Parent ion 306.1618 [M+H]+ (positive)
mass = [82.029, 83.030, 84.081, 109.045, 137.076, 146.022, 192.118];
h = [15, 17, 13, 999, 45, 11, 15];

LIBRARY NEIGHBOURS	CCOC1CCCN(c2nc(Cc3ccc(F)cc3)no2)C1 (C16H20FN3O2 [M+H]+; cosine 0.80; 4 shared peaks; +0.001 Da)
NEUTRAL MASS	305.1540
FORMULA	C16H20FN3O2
PRECURSOR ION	C16H21FN3O2+
RDBE	8
SMILES	Cc1noc(COC2CN(C(C)Cc3ccccc3F)C2)n1
NAME	5-[({1-[1-(2-fluorophenyl)propan-2-yl]azetidin-3-yl}oxy)methyl]-3-methyl-1,2,4-oxadiazole
INSTRUMENT	Bruker timsTOF Pro 2
COLLISION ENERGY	40 eV
CCS	170.9
